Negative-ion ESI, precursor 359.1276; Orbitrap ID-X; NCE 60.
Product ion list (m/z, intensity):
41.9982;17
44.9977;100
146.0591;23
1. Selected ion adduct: [M+HCOO]-
2. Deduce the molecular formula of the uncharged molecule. C15H15FN6O
3. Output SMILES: Cc1nn(C)c2ncc(NC(=O)NCc3ncccc3F)cc12
